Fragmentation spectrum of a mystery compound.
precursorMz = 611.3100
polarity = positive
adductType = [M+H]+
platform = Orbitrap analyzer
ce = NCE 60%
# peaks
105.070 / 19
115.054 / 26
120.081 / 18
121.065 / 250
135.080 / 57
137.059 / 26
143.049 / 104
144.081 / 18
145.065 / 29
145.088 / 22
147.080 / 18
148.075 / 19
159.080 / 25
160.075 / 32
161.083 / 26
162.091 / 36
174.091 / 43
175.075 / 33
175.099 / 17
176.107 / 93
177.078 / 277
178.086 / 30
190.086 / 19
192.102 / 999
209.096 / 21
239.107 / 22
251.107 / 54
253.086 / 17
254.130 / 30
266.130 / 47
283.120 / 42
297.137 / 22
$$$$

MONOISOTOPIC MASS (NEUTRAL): 610.3043. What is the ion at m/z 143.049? C10H7O+. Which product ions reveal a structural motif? 121.065 = methoxybenzyl. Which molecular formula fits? C37H42N2O6. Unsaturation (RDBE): 18. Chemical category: Organoheterocyclic compounds > Isoquinolines and derivatives > Benzylisoquinolines. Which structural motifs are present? phenol, methoxy, tertiary amine, benzene ring. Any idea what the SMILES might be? COc1ccc(CC2c3cc(Oc4cc(CC5c6cc(O)c(OC)cc6CCN5C)ccc4O)c(OC)cc3CCN2C)cc1. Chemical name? Isoliensinine.
